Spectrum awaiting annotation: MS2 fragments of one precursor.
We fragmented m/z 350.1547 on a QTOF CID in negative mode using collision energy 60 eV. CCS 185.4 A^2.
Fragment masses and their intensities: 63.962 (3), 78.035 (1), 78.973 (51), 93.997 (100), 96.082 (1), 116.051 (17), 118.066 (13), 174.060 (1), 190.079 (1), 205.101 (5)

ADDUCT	[M-H]-
FRAGMENTS	205.101 C8H17N2O2S-; 118.066 C8H8N-; 116.051 C8H6N-; 93.997 CH4NO2S-; 78.973 HNO2S-
FORMULA	C17H25N3O3S
GROUPS	amide, sulfonamide, pyridine
SMILES	CS(=O)(=O)NC1CCCCC1CNC(=O)C1CC1c1cccnc1
